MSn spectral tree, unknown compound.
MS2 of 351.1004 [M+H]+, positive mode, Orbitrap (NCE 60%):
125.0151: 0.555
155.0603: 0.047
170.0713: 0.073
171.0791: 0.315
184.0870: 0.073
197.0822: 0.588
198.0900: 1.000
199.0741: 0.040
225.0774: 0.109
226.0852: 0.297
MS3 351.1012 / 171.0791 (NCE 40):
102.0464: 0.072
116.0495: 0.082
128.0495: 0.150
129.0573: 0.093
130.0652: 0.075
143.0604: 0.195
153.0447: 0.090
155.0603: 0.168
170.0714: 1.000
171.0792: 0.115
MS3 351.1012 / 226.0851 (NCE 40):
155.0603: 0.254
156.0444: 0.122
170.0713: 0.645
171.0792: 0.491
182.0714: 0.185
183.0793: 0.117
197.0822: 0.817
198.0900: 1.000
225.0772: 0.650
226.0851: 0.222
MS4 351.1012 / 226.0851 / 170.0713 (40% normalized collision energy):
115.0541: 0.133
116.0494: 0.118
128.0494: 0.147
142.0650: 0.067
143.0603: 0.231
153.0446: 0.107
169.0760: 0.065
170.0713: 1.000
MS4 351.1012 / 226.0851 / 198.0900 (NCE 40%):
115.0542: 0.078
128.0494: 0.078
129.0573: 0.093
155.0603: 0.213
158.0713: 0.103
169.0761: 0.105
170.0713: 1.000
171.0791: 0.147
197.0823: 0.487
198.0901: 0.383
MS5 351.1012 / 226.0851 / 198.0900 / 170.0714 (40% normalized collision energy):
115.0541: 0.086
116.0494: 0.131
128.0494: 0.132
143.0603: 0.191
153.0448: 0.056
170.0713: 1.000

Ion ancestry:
C19H16ClN4O+, minus C7H6Cl gives C12H10N4O+, minus CO gives C11H10N4+, minus CH2N gives C10H8N3+
{"formula": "C19H15ClN4O", "smiles": "Nc1n[nH]c2cc(-c3ccc(=O)n(Cc4cccc(Cl)c4)c3)ccc12"}
